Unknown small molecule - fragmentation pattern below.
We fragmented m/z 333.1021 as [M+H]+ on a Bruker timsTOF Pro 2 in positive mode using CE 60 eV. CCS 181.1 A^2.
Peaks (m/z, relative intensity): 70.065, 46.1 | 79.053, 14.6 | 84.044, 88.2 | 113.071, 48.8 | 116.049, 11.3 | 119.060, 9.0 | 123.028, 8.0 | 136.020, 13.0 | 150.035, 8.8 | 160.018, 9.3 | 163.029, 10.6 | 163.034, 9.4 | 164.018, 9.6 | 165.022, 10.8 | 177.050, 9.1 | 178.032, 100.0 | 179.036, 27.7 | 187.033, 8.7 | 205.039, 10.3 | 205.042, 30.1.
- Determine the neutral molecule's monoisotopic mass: 332.0943
- Write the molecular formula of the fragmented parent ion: C15H17N4O3S+
- Dominant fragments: 205.042 C10H9N2OS+, 178.032 C9H8NOS+, 113.071 C5H9N2O+, 84.044 C4H6NO+, 70.065 C4H8N+
- Neutral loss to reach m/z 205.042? C5H8N2O2
- MolecularFormula: C15H16N4O3S
- Compound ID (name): N-{3-cyano-4H,5H,6H-cyclopenta[b]thiophen-2-yl}-2-(4,4-dimethyl-2,5-dioxoimidazolidin-1-yl)acetamide
- Write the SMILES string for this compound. O=C1NC(C)(C)C(=O)N1CC(=O)Nc1sc2c(c1C#N)CCC2
